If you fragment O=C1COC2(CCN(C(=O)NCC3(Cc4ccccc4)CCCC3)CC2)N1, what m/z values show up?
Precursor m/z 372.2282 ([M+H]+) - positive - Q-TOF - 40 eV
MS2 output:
M/Z                relative abundance assignment
========================================================
245.1652           4                  C15H21N2O+
233.1642           5                  C14H21N2O+
188.1449           5                  C13H18N+
183.0764           4                  C8H11N2O3+
157.0977           30                 C7H13N2O2+
140.0718           8                  C7H10NO2+
128.0710           100                C6H10NO2+
125.0714           38                 C6H9N2O+
105.0701           6                  C8H9+
100.0761           4                  C5H10NO+
99.0920            6                  C5H11N2+
99.0551            5                  C4H7N2O+
95.0855            4                  C7H11+
91.0546            42                 C7H7+
82.0654            87                 C5H8N+
81.0698            4                  C6H9+
70.0656            95                 C4H8N+
67.0415            3                  C4H5N+
Collision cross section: 192.8
